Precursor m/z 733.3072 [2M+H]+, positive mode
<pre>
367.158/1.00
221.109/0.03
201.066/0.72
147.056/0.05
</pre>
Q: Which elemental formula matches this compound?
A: C20H19FN4O2
Q: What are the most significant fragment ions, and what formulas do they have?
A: 201.066 C11H9N2O2+
Q: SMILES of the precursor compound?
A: O=C(CCn1cnc2ccccc2c1=O)Nc1ccc2c(c1F)CCNC2
Q: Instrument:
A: Bruker timsTOF Pro 2
Q: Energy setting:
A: 40 eV
Q: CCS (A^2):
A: 256.3
